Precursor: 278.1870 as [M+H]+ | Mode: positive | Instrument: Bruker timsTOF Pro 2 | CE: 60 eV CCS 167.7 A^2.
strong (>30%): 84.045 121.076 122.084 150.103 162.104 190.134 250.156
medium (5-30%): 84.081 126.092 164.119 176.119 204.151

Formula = C15H23N3O2
Smiles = CCOC(=O)C1CCCN(c2cc(C)nc(CC)n2)C1
